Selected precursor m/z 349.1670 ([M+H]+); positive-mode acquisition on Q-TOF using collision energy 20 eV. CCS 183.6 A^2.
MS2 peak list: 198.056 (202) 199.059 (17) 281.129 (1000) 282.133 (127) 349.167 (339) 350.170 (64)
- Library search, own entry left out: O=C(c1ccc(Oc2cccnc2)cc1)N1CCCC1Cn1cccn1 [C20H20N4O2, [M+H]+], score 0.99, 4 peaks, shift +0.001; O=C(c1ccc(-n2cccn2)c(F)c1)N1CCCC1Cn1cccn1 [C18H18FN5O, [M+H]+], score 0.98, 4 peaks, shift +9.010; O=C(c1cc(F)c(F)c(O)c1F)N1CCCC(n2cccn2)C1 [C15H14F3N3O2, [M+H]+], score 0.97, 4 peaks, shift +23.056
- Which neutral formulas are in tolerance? C9H25FN6O5S (+1.7 ppm), C10H21FN10OS (-2.1 ppm), C20H20N4O2 (+3.2 ppm), C16H25FO7 (+3.7 ppm), C13H25N4O5P (+10.0 ppm); 59 CHNOPSFCl formulas within 10 ppm
- Suggest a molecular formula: C20H20N4O2
- Identify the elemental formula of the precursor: C20H21N4O2+
- Assigned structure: O=C(c1cccnc1Oc1ccccc1)N1CCCC1Cn1cccn1
